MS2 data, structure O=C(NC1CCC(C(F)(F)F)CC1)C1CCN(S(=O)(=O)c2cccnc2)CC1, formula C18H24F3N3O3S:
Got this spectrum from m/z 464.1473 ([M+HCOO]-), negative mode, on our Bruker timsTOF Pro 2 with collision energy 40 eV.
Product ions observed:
78.035 32 C5H4N-
141.997 612 C5H4NO2S-
157.008 978 C5H5N2O2S-
225.069 27
251.049 64
398.134 90 C18H22F2N3O3S-
418.144 999 C18H23F3N3O3S-
